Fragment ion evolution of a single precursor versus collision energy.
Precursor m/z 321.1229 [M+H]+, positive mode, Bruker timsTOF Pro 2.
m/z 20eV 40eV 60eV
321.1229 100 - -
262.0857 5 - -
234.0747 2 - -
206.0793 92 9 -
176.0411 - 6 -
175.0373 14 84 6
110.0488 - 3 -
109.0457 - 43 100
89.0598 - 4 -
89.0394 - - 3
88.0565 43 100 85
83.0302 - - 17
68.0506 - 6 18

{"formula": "C14H16F4N2O2", "smiles": "CN(Cc1ccccc1OC(F)(F)F)C(=O)C1CC(F)CN1"}
